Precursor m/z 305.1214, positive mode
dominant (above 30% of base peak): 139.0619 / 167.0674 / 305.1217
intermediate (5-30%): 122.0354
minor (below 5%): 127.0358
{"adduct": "[M+H]+", "candidate_formulas": "C10H20N6OS2 (+0.4 ppm), C15H14F2N4O (+1.8 ppm), C7H21FN6O2S2 (-3.4 ppm), C9H17ClN8O2 (-7.2 ppm); 45 CHNOPSFCl formulas within 10 ppm", "formula": "C15H14F2N4O", "fragments": "167.0674 C10H9F2+; 139.0619 C5H7N4O+; 122.0354 C5H4N3O+", "name": "4-amino-N-[1-(2,4-difluorophenyl)cyclobutyl]pyrimidine-5-carboxamide", "smiles": "c1(C(=O)NC2(c3ccc(F)cc3F)CCC2)cncnc1N", "instrument": "Bruker timsTOF Pro 2", "collision_energy": "20 eV", "ccs": "172.1"}
